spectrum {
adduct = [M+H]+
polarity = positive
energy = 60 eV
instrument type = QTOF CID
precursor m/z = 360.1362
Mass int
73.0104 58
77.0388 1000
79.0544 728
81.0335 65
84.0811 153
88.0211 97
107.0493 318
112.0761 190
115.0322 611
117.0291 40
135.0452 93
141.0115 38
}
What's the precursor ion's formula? C18H22N3O3S+. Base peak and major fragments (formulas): 115.0322 C4H7N2S+, 79.0544 C6H7+, 77.0388 C6H5+. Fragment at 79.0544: C6H7+. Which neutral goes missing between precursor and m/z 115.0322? C14H15NO3. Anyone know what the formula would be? C18H21N3O3S. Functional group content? amide, piperidine, furan, thiazole. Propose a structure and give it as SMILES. Cc1csc(NC(=O)C2CCN(C(=O)C3CC3c3ccco3)CC2)n1. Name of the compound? 1-[2-(furan-2-yl)cyclopropanecarbonyl]-N-(4-methyl-1,3-thiazol-2-yl)piperidine-4-carboxamide.
